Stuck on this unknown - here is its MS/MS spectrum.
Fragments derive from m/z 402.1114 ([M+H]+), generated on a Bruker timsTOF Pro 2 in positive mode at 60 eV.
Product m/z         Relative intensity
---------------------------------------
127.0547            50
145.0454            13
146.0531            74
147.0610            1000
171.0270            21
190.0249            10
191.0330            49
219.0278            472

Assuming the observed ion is [M+H]+, M is 402.1114 - 1.0073 = 401.1041 Da.
Accurate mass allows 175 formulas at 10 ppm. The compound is C20H20FN3OS2 (+2.3 ppm, 12 rings plus double bonds).
Interpretation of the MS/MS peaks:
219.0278 C12H8FOS+, loss of C8H13N3S
191.0330 C11H8FS+, loss of C9H13N3OS
With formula C20H20FN3OS2, the structure that explains the spectrum is Cc1csc(N2CCN(C(=O)c3cc(C)c(-c4ccc(F)cc4)s3)CC2)n1.
